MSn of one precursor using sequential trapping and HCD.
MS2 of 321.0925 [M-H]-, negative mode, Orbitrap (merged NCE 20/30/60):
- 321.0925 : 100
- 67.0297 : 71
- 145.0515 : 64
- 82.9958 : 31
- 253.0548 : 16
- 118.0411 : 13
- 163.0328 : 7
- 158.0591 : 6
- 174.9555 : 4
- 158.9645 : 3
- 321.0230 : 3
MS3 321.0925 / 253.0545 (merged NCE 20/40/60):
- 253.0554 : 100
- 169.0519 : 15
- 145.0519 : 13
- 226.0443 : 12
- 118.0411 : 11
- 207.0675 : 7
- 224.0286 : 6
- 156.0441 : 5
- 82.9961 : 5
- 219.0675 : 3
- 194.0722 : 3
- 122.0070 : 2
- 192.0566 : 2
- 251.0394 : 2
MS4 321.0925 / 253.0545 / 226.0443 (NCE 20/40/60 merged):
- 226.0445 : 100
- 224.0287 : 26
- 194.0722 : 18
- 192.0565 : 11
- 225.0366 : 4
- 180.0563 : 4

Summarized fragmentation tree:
C16H13N6S-, minus C3H4N2 gives C13H9N4S-, minus CHN gives C12H8N3S-
1. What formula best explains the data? C16H14N6S
2. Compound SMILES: c1cnc2ncnc(NCC(c3ccsc3)n3cccn3)c2c1
